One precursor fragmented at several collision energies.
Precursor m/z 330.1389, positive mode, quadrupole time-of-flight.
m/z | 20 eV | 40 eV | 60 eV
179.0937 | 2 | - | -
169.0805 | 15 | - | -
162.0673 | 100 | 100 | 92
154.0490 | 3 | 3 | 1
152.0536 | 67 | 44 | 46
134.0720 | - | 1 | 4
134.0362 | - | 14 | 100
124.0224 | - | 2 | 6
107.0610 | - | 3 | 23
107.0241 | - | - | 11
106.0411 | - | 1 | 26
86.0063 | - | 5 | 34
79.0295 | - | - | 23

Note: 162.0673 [C8H8N3O+] is the top peak at low CE, replaced by 134.0362 [C6H4N3O+] once the energy is high.
- Which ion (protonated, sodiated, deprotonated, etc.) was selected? [M+H]+
- Deduce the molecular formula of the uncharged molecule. C16H19N5OS
- Can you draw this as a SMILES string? C(=O)(Nc1cnc(C2CC2)nc1)NC1(c2nccs2)CCCC1
